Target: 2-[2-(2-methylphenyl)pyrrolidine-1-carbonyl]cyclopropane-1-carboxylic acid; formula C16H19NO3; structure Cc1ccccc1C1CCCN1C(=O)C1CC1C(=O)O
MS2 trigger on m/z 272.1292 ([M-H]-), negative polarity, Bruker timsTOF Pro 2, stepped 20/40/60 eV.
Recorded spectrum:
83.051 | 16%;
84.046 | 8%;
110.062 | 48%;
115.056 | 4%;
131.087 | 22%;
136.076 | 9%;
200.107 | 11%;
228.141 | 4%;
272.130 | 100%
